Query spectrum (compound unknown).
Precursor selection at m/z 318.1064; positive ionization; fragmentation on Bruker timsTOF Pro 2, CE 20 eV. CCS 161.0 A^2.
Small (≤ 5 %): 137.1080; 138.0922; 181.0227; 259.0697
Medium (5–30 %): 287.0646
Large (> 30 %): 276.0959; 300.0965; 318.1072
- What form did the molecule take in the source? [M+H]+
- Assigned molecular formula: C13H14F3N3O3
- Which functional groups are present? amide; lactam; pyrrolidine; trifluoromethyl
- Structure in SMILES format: CN1CC2CCC(CC1=O)N2C(=O)c1ncoc1C(F)(F)F
- What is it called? rac-(1R,6S)-3-methyl-9-[5-(trifluoromethyl)-1,3-oxazole-4-carbonyl]-3,9-diazabicyclo[4.2.1]nonan-4-one
